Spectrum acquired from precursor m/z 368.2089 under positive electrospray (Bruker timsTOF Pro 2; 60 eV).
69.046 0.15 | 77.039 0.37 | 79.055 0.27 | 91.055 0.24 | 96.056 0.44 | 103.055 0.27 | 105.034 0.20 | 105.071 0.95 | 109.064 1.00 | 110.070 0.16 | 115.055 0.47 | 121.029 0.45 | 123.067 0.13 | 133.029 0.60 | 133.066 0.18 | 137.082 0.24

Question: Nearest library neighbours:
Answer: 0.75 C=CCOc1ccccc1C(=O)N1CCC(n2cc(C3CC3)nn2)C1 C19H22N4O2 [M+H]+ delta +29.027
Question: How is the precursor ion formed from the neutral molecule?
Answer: [M+H]+
Question: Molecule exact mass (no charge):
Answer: 367.2008
Question: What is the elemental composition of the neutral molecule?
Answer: C20H25N5O2
Question: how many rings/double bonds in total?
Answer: 11
Question: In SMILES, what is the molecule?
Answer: C=CCOc1ccccc1C(=O)N1CCC(N(C)Cc2nccc(N)n2)C1
